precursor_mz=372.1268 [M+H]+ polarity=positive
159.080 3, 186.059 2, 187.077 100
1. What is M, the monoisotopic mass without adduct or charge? 371.1191
2. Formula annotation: C20H21NO4S
3. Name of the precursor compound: (3'R,4S)-N-(2-methanesulfonyl-5-methylphenyl)-2,3-dihydrospiro[1-benzopyran-4,1'-cyclopropane]-3'-carboxamide
4. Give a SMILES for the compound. c1ccc2c(c1)OCCC21CC1C(=O)Nc1cc(C)ccc1S(C)(=O)=O
5. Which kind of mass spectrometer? Bruker timsTOF Pro 2
6. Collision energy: 20 eV
7. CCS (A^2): 264.7
